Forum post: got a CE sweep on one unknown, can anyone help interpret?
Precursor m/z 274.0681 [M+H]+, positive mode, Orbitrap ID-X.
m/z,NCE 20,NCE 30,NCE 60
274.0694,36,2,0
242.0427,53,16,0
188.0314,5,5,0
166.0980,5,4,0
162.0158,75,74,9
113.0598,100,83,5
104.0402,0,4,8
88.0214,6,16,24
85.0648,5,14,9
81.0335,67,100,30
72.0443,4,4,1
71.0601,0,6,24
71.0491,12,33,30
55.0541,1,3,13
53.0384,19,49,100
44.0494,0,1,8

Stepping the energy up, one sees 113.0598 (C6H9O2+) lose its lead to 53.0384 (C4H5+).
MS2 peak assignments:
242.0427 C9H12N3OS2+; 162.0158 C4H8N3S2+; 113.0598 C6H9O2+; 85.0648 C5H9O+; 81.0335 C5H5O+; 71.0491 C4H7O+; 55.0541 C4H7+; 53.0384 C4H5+
Anyone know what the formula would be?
C10H15N3O2S2
SMILES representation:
COC(=O)C(Sc1nnc(N(C)C)s1)C1CC1
